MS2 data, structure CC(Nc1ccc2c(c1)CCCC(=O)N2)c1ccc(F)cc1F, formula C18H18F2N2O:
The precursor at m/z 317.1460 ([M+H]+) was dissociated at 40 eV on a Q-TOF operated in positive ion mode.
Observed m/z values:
[101.039(104) / 108.068(48) / 121.045(214) / 121.076(101) / 131.073(177) / 132.080(166) / 133.077(73) / 141.051(999) / 158.084(160) / 159.091(247) / 176.095(175) / 233.089(44)]
Collision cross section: 180.2
